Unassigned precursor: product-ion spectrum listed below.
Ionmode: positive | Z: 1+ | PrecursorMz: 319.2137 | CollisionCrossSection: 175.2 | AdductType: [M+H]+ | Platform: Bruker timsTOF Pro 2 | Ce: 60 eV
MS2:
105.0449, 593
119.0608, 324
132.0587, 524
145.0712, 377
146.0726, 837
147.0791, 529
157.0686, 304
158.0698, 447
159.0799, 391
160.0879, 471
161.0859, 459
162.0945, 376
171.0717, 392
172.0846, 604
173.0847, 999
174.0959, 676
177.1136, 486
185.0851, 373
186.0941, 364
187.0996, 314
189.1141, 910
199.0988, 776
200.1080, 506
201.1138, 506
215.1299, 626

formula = C17H26N4O2
groups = methoxy, aniline nitrogen, nitrile, morpholine
smiles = CCc1nnc(N2CC(COC)OC(C)(C)C2)c(C#N)c1CC
